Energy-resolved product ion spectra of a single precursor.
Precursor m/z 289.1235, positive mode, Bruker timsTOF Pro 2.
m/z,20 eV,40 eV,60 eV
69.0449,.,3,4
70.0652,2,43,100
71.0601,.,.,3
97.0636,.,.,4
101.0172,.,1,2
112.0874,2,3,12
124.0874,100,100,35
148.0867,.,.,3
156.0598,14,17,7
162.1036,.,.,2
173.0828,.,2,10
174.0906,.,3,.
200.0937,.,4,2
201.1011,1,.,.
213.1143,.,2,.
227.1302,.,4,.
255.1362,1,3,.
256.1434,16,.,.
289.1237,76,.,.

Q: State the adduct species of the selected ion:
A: [M+H]+
Q: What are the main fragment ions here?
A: 156.0598 C6H10N3S+, 124.0874 C6H10N3+, 112.0874 C5H10N3+
Q: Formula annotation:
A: C13H16N6S
Q: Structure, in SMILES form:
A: CCc1nnc(CSc2nnc(C)c(C)c2C#N)n1C
Q: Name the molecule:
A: 3-{[(5-ethyl-4-methyl-4H-1,2,4-triazol-3-yl)methyl]sulfanyl}-5,6-dimethylpyridazine-4-carbonitrile
